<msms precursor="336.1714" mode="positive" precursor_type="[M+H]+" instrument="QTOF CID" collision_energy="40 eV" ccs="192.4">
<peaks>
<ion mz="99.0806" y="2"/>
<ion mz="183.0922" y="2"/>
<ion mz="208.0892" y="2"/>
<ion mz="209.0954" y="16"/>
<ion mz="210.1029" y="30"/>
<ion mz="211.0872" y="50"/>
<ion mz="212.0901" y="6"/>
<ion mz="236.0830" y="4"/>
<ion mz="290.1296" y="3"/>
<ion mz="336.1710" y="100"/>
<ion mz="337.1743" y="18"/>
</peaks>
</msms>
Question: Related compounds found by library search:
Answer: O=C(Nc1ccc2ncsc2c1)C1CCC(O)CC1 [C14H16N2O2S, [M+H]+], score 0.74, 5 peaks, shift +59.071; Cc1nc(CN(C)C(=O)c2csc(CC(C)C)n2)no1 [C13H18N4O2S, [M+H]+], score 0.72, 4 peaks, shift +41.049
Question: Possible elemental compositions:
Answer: C15H24F3N3S (-0.5 ppm), C13H26F4NO2P (+1.2 ppm), C12H23ClFN7O (+1.4 ppm), C20H21N3O2 (+2.2 ppm); 37 CHNOPSFCl formulas within 10 ppm
Question: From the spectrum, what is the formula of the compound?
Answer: C20H21N3O2
Question: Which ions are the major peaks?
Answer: 236.0830 C14H10N3O+, 210.1029 C13H12N3+
Question: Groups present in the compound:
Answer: amide; benzene ring; imidazole
Question: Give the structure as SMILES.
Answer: CC1(C(=O)Nc2ccc(-c3nc4ccccc4[nH]3)cc2)CCOCC1
